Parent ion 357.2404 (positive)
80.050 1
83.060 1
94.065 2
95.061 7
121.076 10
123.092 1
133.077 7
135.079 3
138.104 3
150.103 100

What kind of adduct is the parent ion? [M+H]+. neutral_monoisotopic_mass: 356.2325. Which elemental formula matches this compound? C19H28N6O. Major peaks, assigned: 150.103 C8H12N3+, 138.104 C7H12N3+, 133.077 C8H9N2+, 121.076 C7H9N2+, 95.061 C5H7N2+. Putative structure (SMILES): CCc1nc(C)cc(NCC2CCC(=O)N(CC)C2c2cnn(C)c2)n1. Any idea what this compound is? (5R,6S)-1-ethyl-5-{[(2-ethyl-6-methylpyrimidin-4-yl)amino]methyl}-6-(1-methyl-1H-pyrazol-4-yl)piperidin-2-one. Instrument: Bruker timsTOF Pro 2. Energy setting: 60 eV. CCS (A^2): 193.0.
